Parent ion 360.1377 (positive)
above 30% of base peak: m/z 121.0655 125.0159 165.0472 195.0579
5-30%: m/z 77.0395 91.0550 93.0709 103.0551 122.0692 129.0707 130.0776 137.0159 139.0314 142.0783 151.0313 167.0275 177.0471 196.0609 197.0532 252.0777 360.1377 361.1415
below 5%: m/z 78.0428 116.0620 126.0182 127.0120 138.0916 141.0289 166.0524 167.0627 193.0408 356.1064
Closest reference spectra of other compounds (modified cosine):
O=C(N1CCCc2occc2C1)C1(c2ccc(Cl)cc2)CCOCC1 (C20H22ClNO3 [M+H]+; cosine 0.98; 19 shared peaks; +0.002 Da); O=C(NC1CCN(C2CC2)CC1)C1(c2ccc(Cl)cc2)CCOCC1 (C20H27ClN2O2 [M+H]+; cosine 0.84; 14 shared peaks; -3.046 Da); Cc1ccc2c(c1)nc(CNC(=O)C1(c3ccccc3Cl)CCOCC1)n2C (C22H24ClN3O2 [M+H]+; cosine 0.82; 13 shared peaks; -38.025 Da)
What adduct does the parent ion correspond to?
[M+K]+
Formulas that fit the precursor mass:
C16H26F3NS (+2.3 ppm), C12H25FN5O2P (+4.8 ppm), C21H23NO2 (+5.2 ppm); 23 CHNOPSFCl formulas within 10 ppm
Which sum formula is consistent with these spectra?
C21H23NO2
Name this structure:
rac-(1R,2R)-N-[(2,3-dihydro-1H-inden-1-yl)methyl]-2-(2-methoxyphenyl)cyclopropane-1-carboxamide
Best-matching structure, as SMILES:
COc1ccccc1C1CC1C(=O)NCC1CCc2ccccc21
Instrument:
Bruker timsTOF Pro 2
Which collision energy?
stepped 20/40/60 eV
